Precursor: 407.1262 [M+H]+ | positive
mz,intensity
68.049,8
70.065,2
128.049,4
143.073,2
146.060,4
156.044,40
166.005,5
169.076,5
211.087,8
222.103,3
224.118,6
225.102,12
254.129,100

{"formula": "C22H19ClN4O2", "fragments": "254.129 C15H16N3O+, 225.102 C14H13N2O+, 224.118 C14H14N3+, 211.087 C13H11N2O+, 169.076 C11H9N2+, 166.005 C8H5ClNO+, 156.044 C10H6NO+, 68.049 C4H6N+", "smiles": "CN(C(=O)c1ccc2ncccc2c1)C1CN(Cc2noc3ccc(Cl)cc23)C1", "instrument": "Orbitrap ID-X", "collision_energy": "60% (normalized)"}
